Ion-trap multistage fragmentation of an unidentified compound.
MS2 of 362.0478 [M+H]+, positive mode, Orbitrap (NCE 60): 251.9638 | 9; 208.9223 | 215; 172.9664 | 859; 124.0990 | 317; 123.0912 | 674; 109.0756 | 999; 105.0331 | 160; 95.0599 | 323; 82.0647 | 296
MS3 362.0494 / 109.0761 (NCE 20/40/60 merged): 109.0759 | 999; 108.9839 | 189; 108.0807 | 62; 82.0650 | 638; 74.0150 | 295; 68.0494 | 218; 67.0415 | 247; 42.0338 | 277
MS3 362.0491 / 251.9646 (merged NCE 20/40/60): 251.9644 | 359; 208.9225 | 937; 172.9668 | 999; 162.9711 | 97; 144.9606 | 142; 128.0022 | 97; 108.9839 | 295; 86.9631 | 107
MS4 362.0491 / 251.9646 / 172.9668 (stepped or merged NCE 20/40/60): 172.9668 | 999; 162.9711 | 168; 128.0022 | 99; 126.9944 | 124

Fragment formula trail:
C14H18Cl2N3O2S+, minus C8H9Cl2NO2S gives C6H9N2+
C14H18Cl2N3O2S+, minus C6H10N2 gives C8H8Cl2NO2S+
Deduce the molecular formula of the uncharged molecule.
C14H17Cl2N3O2S
Q: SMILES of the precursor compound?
CCn1ncc(CN(C)S(=O)(=O)c2cc(Cl)ccc2Cl)c1C
